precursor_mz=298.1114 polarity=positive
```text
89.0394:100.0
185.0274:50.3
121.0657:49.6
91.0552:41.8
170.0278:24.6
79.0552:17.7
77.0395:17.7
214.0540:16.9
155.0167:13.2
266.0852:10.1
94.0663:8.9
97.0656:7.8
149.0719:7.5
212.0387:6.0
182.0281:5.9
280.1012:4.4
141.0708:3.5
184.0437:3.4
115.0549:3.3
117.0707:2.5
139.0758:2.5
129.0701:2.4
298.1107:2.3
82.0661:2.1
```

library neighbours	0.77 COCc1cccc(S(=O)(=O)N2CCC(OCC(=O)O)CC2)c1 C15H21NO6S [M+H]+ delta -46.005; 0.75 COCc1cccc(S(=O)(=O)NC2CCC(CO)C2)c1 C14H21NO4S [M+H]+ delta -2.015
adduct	[M+H]+
formula	C14H19NO4S
diagnostic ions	91.0552 = benzyl/tropylium, 77.0395 = phenyl
smiles	O=S(=O)(c1cccc(COC)c1)N1CC2C(CO)C2C1
name	[(1R,5S,6R)-3-[3-(methoxymethyl)benzenesulfonyl]-3-azabicyclo[3.1.0]hexan-6-yl]methanol
instrument	Bruker timsTOF Pro 2
collision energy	stepped 20/40/60 eV
ccs	167.8
